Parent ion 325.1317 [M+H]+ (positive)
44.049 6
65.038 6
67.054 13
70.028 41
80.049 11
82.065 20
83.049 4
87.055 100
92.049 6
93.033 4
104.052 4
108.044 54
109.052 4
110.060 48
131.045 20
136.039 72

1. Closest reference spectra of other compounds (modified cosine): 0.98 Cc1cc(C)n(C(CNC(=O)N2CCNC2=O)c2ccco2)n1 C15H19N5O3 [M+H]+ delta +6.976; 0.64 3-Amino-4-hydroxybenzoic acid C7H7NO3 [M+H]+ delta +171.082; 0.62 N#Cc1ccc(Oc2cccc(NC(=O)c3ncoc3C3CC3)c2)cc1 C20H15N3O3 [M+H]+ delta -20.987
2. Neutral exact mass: 324.1256
3. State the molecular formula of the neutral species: C14H20N4O3S
4. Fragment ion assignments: 136.039 C7H6NO2+, 110.060 C6H8NO+, 108.044 C6H6NO+, 87.055 C3H7N2O+, 82.065 C5H8N+, 80.049 C5H6N+, 70.028 C3H4NO+, 67.054 C5H7+
5. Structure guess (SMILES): O=C1NCCN1C(=O)NCC(c1ccco1)N1CCSCC1
6. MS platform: Orbitrap ID-X
7. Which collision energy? 60% (normalized)
